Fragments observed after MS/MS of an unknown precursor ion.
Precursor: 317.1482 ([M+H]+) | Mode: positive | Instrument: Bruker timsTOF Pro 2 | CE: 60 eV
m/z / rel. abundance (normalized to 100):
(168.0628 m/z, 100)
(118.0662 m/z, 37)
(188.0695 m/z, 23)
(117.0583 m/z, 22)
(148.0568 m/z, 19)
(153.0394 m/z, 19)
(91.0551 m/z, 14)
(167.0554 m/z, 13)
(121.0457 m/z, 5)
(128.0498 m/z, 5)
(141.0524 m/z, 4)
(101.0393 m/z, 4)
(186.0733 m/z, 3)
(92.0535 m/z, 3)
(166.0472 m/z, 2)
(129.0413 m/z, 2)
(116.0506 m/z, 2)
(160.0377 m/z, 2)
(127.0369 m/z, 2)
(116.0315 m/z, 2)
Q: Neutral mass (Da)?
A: 316.1399
Q: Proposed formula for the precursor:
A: C15H20F3N2O2+
Q: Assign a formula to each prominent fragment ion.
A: 128.0498 C9H6N+
Q: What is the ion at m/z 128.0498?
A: C9H6N+
Q: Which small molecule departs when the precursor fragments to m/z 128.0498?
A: C6H14F3NO2
Q: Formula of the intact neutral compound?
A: C15H19F3N2O2
Q: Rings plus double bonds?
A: 6
Q: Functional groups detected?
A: amide; alcohol; pyridine; trifluoromethyl
Q: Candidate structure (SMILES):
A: c1ccc(C(F)(F)F)nc1C(C)(C)C(=O)NC1CC(CO)C1
Q: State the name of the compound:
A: 2-methyl-N-[(1r,3r)-3-(hydroxymethyl)cyclobutyl]-2-[6-(trifluoromethyl)pyridin-2-yl]propanamide
